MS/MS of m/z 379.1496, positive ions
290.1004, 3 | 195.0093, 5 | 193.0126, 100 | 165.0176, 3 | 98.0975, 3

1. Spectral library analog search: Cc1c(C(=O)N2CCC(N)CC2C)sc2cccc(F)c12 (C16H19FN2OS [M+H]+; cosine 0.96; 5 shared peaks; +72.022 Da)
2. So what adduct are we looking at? [M+H]+
3. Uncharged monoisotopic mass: 378.1413
4. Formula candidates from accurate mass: C20H27O3PS (+1.2 ppm), C19H23FN2O3S (+2.6 ppm), C16H27FN2O3S2 (-6.3 ppm), C16H19FN6O4 (-7.6 ppm); 123 CHNOPSFCl formulas within 10 ppm
5. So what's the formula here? C19H23FN2O3S
6. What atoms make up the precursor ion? C19H24FN2O3S+
7. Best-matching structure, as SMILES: Cc1c(C(=O)N2CCCC(N(C)CC(=O)O)CC2)sc2cccc(F)c12
8. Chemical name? 2-{[1-(4-fluoro-3-methyl-1-benzothiophene-2-carbonyl)azepan-4-yl](methyl)amino}acetic acid
9. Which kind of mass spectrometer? Bruker timsTOF Pro 2
10. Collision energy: 40 eV
11. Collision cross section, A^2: 185.9
